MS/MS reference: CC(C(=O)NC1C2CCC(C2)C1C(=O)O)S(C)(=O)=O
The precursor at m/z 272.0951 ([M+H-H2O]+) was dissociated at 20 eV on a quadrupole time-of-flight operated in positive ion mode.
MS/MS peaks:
121.065(999) C8H9O+,
139.076(258) C8H11O2+,
272.097(210) C12H18NO4S+,
93.034(85) C6H5O+,
244.101(84) C11H18NO3S+,
138.092(65) C8H12NO+,
93.071(38) C7H9+,
110.097(21) C7H12N+
